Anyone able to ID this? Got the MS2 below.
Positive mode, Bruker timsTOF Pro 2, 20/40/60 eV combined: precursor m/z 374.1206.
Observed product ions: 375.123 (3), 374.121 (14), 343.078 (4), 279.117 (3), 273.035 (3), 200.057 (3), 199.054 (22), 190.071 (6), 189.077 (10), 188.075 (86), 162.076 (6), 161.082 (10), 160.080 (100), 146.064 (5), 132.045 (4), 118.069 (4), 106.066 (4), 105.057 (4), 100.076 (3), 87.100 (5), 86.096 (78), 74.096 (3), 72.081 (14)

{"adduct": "[M+H]+", "formula": "C15H23N3O4S2", "name": "N,N-diethyl-2-[({[4-(methylsulfamoyl)phenyl]carbamoyl}methyl)sulfanyl]acetamide", "smiles": "CCN(CC)C(=O)CSCC(=O)Nc1ccc(S(=O)(=O)NC)cc1"}
